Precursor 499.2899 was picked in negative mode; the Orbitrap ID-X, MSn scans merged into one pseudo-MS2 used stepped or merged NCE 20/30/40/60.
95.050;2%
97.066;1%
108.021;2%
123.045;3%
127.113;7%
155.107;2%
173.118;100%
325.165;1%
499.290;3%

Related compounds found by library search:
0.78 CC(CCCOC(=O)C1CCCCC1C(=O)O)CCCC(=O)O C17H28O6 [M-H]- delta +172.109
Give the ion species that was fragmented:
[M-H]-
Exact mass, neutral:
500.2985
Possible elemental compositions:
C23H36N10O3 (0.0 ppm), C18H39F3N10OS (-1.9 ppm), C26H44O9 (-2.7 ppm), C28H46F2OS2 (+2.7 ppm), C25H51Cl2O3P (+3.8 ppm); 69 CHNOPSFCl formulas within 5 ppm
Q: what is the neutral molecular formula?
C26H44O9
Note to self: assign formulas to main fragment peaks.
173.118 C9H17O3-; 127.113 C8H15O-; 123.045 C7H7O2-
Which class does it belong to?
Fatty Acyls / Fatty acids and conjugates
Biosynthetic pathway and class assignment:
Polyketides; Linear polyketides; Open-chain polyketides
Proposed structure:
CC(=CC(=O)OCCCCCCCCC(=O)O)CC1OCC(CC2OC2C(C)C(C)O)C(O)C1O
Can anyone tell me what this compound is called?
Mupirocin
